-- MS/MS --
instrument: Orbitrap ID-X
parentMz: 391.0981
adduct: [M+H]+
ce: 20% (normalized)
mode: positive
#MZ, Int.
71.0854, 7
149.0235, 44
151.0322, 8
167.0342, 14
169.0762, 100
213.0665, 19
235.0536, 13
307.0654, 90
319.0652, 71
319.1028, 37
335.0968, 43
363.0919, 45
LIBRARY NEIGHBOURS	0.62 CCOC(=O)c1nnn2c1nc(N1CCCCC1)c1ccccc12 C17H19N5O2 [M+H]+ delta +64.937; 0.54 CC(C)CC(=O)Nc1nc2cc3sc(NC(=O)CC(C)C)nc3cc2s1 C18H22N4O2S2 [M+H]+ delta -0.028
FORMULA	C19H14N6O2S
PRECURSOR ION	C19H15N6O2S+
FRAGMENTS	151.0322 C7H7N2S+
GROUPS	ester; benzene ring; imidazole; pyrimidine
NAME	ethyl 5-(1H-benzimidazol-2-ylsulfanyl)[1,2,3]triazolo[1,5-a]quinazoline-3-carboxylate
SMILES	CCOC(=O)c1nnn2c1nc(Sc1nc3ccccc3[nH]1)c1ccccc12
